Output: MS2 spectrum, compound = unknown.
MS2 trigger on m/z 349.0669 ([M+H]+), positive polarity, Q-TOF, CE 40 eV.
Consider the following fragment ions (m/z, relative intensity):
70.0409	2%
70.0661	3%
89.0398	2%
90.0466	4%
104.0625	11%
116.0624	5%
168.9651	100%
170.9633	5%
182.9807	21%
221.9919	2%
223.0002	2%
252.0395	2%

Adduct [M+H]+ -> M = 349.0669 - 1.0073 = 348.0596 Da
The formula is C15H17BrN4O (+3.0 ppm, RDBE 9).
Identify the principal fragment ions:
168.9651 C7H6Br+, loss of C8H12N4O
90.0466 C7H6+, loss of C8H12BrN4O
Cleaved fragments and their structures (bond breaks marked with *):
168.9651 *Cc1cccc(Br)c1
90.0466 *Cc1cccc(*)c1
The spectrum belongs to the C15H17BrN4O compound CC(C(=O)N(Cc1cccc(Br)c1)C1CC1)n1cncn1.
